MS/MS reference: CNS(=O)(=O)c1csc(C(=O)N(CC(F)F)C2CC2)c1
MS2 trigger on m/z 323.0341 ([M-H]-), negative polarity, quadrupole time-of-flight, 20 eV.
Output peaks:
Low	242.990
Mid	91.981 190.033 210.039 230.046 283.022
High	303.029 323.035
